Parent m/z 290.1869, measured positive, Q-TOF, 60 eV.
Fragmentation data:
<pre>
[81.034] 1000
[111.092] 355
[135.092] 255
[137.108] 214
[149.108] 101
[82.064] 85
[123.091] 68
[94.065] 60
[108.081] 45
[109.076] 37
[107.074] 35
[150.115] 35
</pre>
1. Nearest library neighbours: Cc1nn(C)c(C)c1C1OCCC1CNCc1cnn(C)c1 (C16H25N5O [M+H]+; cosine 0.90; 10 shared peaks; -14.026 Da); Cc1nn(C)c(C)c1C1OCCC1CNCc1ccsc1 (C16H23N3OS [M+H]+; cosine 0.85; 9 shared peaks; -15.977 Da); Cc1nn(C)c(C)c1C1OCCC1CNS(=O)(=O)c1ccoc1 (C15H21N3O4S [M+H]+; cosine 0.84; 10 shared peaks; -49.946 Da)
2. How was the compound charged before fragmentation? [M+H]+
3. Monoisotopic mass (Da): 289.1790
4. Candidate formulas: C13H24FN3O3 (-1.9 ppm), C16H23N3O2 (+2.1 ppm), C13H27N3O2S (-9.6 ppm); 9 CHNOPSFCl formulas within 10 ppm
5. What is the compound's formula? C16H23N3O2
6. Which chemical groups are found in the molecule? secondary amine; furan; pyrazole
7. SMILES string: Cc1nn(C)c(C)c1C1OCCC1CNCc1ccco1
